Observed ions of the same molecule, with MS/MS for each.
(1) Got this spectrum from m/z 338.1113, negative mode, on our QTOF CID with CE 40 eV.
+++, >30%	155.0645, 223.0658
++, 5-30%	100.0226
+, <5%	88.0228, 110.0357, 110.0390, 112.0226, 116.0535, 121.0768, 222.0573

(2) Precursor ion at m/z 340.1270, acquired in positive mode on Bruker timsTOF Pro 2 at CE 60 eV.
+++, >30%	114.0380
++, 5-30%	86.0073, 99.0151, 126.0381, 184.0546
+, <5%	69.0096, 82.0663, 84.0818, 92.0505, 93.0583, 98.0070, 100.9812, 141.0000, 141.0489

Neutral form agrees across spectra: 339.1186 from 338.1113 as [M-H]-, 339.1197 from 340.1270 as [M+H]+.
Q: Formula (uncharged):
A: C14H21N5OS2
Q: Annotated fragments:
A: from the [M-H]- precursor, 155.0645 C7H11N2S-; 100.0226 C4H6NS-
Q: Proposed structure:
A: CCCCc1nnc(NC(=O)N(C)Cc2cnc(CC)s2)s1
